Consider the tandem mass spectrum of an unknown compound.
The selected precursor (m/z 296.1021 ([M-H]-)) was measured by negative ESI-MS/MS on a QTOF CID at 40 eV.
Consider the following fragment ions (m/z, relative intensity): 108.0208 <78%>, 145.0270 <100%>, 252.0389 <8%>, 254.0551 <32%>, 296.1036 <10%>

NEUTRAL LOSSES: C3H6 (propene) to 254.0551
FORMULA: C14H14F3N3O
GROUPS: amide; benzene ring; pyrazole; trifluoromethyl
NAME: N-[1-(propan-2-yl)-1H-pyrazol-5-yl]-3-(trifluoromethyl)benzamide
SMILES: CC(C)n1nccc1NC(=O)c1cccc(C(F)(F)F)c1
